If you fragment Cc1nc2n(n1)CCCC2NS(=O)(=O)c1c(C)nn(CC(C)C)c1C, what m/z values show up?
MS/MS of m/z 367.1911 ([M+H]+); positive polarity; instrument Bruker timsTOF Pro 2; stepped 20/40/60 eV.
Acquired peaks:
(367.192, 1.000)[C16H27N6O2S+] (136.088, 0.798)[C7H10N3+] (215.084, 0.396)[C9H15N2O2S+] (159.023, 0.197) (68.050, 0.057)[C4H6N+] (151.124, 0.056)[C9H15N2+] (153.139, 0.042)[C9H17N2+] (95.061, 0.029)[C5H7N2+] (217.083, 0.028) (69.045, 0.025) (97.077, 0.021)[C5H9N2+]
Collision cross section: 190.0
